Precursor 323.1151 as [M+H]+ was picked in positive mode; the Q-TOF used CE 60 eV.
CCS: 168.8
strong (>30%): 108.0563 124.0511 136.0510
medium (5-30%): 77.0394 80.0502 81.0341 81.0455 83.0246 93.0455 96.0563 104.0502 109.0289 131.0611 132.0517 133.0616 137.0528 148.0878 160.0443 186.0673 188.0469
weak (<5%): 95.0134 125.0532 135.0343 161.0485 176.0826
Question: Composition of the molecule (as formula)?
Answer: C17H14N4O3
Question: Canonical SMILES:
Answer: Cn1ccc(NC(=O)c2occc2COc2cccc(C#N)c2)n1
